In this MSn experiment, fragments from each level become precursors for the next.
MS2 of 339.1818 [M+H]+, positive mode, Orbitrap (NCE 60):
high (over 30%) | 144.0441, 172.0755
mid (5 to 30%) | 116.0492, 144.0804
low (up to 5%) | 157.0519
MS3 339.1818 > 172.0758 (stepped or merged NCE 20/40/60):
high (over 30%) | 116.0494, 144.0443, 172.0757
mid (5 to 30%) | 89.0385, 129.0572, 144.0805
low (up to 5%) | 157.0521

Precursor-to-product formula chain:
C19H23N4O2+ -(C8H13N3O)-> C11H10NO+
1. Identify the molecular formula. C19H22N4O2
2. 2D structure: CCn1cc(C(=O)N2CCCC(c3nc(C)no3)C2)c2ccccc21
